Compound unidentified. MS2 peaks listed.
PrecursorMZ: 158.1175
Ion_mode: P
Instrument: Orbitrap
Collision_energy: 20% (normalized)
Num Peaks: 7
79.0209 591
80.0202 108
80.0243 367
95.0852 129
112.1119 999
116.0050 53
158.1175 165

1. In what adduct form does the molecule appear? [M+H]+
2. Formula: C8H15NO2
3. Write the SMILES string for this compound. CC1CCCCC1(N)C(=O)O
